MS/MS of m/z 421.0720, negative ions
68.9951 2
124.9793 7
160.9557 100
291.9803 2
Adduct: [M-H]-
Neutral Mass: 422.0800
Candidate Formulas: C18H15F5O6 (+0.9 ppm), C20H20Cl2N2O4 (-1.7 ppm), C11H21ClF2N6O3S2 (+4.6 ppm); 146 CHNOPSFCl formulas within 5 ppm
Formula: C20H20Cl2N2O4
Rdbe: 11
Smiles: CC1(C)COc2cc(NC(=O)COc3ccc(Cl)cc3Cl)ccc2N(C)C1=O
Instrument: Orbitrap ID-X
Collision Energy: 60% (normalized)
